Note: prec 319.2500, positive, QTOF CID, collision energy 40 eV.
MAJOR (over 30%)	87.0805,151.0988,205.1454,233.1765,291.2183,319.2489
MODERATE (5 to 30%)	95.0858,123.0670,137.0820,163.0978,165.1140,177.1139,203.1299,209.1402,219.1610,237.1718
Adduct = [M+H]+
Formula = C18H30N4O
Smiles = CCC(Cn1c(C2CCC2)nnc1N1CCCC2(CC2)C1)OC
Name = 5-[5-cyclobutyl-4-(2-methoxybutyl)-4H-1,2,4-triazol-3-yl]-5-azaspiro[2.5]octane
